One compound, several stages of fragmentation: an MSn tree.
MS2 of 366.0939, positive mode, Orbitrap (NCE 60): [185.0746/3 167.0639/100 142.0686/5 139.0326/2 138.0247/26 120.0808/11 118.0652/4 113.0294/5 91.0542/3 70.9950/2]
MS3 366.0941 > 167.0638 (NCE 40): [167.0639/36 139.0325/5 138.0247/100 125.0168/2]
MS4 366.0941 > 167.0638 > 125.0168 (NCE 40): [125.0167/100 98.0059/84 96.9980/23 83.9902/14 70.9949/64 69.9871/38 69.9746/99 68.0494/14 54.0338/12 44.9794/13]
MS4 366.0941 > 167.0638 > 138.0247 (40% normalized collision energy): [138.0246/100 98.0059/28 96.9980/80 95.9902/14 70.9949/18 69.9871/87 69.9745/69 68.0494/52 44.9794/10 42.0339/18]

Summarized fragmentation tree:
C16H20N3O3S2+ -(C8H9NO3S)-> C8H11N2S+ -(C3H6)-> C5H5N2S+
C16H20N3O3S2+ -(C8H9NO3S)-> C8H11N2S+ -(C2H5)-> C6H6N2S+
{"adduct": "[M+H]+", "formula": "C16H19N3O3S2", "smiles": "CCCc1nc(C)c(C(=O)NS(=O)(=O)N2CCc3ccccc32)s1"}
